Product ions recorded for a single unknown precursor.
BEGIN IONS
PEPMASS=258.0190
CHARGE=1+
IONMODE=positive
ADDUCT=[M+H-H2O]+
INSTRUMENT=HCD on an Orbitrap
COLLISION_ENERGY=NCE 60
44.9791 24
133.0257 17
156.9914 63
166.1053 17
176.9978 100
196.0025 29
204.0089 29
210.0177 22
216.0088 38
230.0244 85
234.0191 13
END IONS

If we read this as [M+H-H2O]+, the neutral should be 258.0190 + 17.0033 = 275.0223 Da.
Tolerance 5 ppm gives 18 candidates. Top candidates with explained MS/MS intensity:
C8H7ClFN5O3 +0.5 ppm, 87%
C9H5N7O2S -0.9 ppm, 70%
C11H8F3NO2S -1.8 ppm, 96%
C13H6FNO5 -2.6 ppm, 87%
Top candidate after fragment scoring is C11H8F3NO2S at -1.8 ppm with RDBE 7.
Interpreting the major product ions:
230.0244 C10H7F3NS+, loss of carbon monoxide (CO)
216.0088 C9H5F3NS+, loss of C2H2O
210.0177 C10H6F2NS+, loss of CHFO
204.0089 C8H5F3NS+, loss of C3H2O
196.0025 C9H4F2NS+, loss of C2H3FO
Here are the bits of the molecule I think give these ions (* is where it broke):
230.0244 *CCc1nc2cc(C(F)(F)F)ccc2s1
216.0088 *Cc1nc2cc(C(F)(F)F)ccc2s1
204.0089 *c1nc2cc(C(F)(F)F)ccc2s1
Our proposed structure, O=C(O)CCc1nc2cc(C(F)(F)F)ccc2s1, matches the formula C11H8F3NO2S.
